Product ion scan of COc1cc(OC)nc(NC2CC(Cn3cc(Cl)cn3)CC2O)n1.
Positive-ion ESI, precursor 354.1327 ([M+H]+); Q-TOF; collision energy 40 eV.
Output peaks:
77.0400 / 13 (C6H5+), 79.0554 / 27 (C6H7+), 100.0402 / 20, 139.0508 / 13 (C6H7N2O2+), 156.0774 / 86 (C6H10N3O2+), 168.0779 / 14, 219.1012 / 12, 234.1245 / 100 (C12H16N3O2+)
CCS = 180.4
